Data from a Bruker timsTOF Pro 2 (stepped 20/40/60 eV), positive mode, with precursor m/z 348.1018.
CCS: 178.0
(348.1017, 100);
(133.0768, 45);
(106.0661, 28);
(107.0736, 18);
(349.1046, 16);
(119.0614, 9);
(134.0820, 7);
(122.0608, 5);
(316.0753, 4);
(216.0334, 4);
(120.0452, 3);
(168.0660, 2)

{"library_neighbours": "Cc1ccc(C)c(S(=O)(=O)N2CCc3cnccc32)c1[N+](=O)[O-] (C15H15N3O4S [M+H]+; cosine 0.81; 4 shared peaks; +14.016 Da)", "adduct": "[M+H]+", "formula": "C16H17N3O4S", "precursor_ion": "C16H18N3O4S+", "fragments": "133.0768 C8H9N2+; 122.0608 C7H8NO+; 119.0614 C7H7N2+; 107.0736 C7H9N+; 106.0661 C7H8N+", "smiles": "COC(=O)c1cc(S(=O)(=O)N2CCc3ccncc3C2)cnc1C"}
